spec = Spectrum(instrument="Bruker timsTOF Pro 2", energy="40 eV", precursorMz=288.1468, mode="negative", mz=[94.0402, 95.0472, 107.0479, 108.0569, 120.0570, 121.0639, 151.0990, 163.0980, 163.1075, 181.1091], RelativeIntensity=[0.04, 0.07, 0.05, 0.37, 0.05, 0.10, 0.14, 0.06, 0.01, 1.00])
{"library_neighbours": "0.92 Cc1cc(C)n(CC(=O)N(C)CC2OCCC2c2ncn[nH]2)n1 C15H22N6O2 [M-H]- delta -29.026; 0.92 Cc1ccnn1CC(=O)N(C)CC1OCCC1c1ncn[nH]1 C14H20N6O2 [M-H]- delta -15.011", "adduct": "[M-H]-", "formula": "C14H19N5O2", "fragments": "181.1091 C8H13N4O-, 151.0990 C7H11N4-, 108.0569 C5H6N3-", "smiles": "c1[nH]cc(C)c1C(=O)N(C)CC1OCCC1c1ncn[nH]1"}
